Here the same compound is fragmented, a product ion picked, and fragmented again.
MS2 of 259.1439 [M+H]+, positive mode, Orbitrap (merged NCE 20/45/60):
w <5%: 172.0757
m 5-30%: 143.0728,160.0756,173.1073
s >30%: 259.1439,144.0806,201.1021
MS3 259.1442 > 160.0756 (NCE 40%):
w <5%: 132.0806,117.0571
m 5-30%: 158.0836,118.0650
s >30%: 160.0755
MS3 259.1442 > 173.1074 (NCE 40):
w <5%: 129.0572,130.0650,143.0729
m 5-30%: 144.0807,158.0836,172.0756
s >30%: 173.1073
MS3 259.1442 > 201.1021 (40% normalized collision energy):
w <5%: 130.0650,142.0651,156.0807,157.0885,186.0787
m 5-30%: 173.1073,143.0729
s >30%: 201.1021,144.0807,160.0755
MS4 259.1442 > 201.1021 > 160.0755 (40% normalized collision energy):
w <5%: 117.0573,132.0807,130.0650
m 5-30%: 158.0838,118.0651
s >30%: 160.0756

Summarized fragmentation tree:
C15H19N2O2+ -(C4H6O2)-> C11H13N2+
C15H19N2O2+ -(C3H6O)-> C12H13N2O+ -(C2H3N)-> C10H10NO+
FORMULA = C15H18N2O2
SMILES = c12ccccc1nc(C)cc2C(=O)N(C)C(C)CO
